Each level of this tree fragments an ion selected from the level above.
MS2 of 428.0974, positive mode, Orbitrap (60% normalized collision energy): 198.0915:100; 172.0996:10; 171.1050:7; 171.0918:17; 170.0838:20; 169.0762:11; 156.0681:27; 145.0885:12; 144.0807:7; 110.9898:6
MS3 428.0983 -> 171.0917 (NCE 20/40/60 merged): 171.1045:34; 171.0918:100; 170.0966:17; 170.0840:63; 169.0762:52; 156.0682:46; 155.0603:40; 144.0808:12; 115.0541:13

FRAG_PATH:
C21H23BrN3O2+ -(C10H12BrNO2)-> C11H11N2+
Adduct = [M+H]+
Formula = C21H22BrN3O2
Smiles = N(N=Cc1c(C)n(C)c2ccccc12)C(=O)COc1c(C)cc(Br)cc1C
